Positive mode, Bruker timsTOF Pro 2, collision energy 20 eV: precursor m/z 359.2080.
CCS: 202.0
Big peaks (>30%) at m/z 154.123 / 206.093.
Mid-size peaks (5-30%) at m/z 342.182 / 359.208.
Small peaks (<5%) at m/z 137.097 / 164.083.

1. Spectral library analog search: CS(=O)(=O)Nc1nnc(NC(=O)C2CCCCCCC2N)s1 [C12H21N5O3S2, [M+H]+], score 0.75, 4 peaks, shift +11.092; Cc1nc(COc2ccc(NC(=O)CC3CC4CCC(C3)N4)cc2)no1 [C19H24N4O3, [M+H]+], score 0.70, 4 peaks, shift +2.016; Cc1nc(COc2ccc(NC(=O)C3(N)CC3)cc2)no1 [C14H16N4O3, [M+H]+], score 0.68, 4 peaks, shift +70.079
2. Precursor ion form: [M+H]+
3. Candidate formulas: C19H26N4O3 (+0.7 ppm), C16H30ClF3N2O (+2.4 ppm), C10H31N8O2PS (-5.9 ppm); 44 CHNOPSFCl formulas within 10 ppm
4. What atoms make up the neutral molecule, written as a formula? C19H26N4O3
5. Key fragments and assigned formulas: 342.182 C19H24N3O3+; 206.093 C10H12N3O2+; 154.123 C9H16NO+
6. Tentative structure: Cc1nc(COc2ccc(NC(=O)CC3(CN)CCCCC3)cc2)no1
7. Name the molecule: 2-[1-(aminomethyl)cyclohexyl]-N-{4-[(5-methyl-1,2,4-oxadiazol-3-yl)methoxy]phenyl}acetamide
